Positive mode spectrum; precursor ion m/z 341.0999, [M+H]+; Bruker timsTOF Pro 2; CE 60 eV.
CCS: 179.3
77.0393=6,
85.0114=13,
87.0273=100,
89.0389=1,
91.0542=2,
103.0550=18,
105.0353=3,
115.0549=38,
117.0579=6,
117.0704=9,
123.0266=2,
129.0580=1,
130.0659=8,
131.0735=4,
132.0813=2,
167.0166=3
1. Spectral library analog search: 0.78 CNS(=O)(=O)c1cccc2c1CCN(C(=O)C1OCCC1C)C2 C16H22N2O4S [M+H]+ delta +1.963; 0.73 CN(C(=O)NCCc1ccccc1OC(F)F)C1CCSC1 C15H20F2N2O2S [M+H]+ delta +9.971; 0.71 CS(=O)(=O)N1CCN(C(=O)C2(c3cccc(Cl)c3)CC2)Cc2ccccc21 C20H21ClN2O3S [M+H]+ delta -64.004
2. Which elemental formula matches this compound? C15H20N2O3S2
3. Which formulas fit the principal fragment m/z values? 131.0735 C9H9N+; 130.0659 C9H8N+; 117.0704 C9H9+; 115.0549 C9H7+; 103.0550 C8H7+; 87.0273 C4H7S+; 85.0114 C4H5S+; 77.0393 C6H5+
4. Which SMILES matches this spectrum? CNS(=O)(=O)c1cccc2c1CCN(C(=O)C1CCSC1)C2
